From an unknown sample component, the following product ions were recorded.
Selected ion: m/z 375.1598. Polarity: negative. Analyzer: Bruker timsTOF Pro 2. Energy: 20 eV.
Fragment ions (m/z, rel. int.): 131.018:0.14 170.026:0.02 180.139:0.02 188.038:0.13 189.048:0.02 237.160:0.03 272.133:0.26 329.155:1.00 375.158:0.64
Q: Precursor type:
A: [M+HCOO]-
Q: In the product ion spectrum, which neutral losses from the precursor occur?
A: CH2O2 (formic acid from the adduct) to 329.155
Q: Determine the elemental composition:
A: C15H26N2O4S
Q: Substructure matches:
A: amide
Q: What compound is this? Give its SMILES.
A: CNC(=O)CC1CS(=O)(=O)CCN1C(=O)CC1(C)CCCC1
